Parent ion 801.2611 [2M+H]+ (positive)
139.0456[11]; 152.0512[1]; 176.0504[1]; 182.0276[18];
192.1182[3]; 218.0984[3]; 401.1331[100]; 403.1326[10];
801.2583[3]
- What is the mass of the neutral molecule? 400.1257
- Molecular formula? C21H21FN2O3S
- Main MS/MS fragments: 401.1331 C21H22FN2O3S+; 182.0276 C8H8NO2S+
- Groups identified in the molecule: amide; benzene ring; aryl fluoride
- Structure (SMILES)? CS(=O)c1ccc(NC(=O)C(=O)N2CC3(CCCC3)c3c(F)cccc32)cc1
- MS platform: Bruker timsTOF Pro 2
- Energy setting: 20/40/60 eV combined
- CCS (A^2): 275.6
